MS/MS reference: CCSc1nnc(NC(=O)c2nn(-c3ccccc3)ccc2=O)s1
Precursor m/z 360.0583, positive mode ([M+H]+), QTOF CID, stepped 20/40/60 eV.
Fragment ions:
**Strong (above 30% of base peak)** 171.0563 [C10H7N2O+]	199.0514 [C11H7N2O2+]	360.0590 [C15H14N5O2S2+]
**Medium (5-30%)** 89.0390	116.0504	142.0537 [C9H6N2+]
**Weak (below 5%)** 173.0710 [C10H9N2O+]	187.9957 [C5H6N3OS2+]
Ion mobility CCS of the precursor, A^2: 184.3
